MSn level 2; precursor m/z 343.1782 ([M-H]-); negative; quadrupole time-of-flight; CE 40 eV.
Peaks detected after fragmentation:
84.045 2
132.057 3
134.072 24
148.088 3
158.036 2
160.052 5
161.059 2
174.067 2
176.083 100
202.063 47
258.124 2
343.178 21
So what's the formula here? C18H24N4O3
Propose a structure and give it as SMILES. Cc1ccc(-c2n[nH]c(NC(=O)C(C(C)C)N3CCCC3=O)c2C)o1
